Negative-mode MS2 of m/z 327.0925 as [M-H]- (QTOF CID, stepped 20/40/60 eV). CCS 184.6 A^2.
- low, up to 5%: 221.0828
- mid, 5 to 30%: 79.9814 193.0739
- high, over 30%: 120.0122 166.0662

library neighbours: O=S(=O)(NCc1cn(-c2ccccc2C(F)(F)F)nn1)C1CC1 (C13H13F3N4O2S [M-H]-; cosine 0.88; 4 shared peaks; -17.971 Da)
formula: C16H16N4O2S
fragments: 221.0828 C13H9N4-, 120.0122 C3H6NO2S-, 79.9814 H2NO2S-
smiles: O=S(=O)(NCc1cn(-c2cccc3ccccc23)nn1)C1CC1
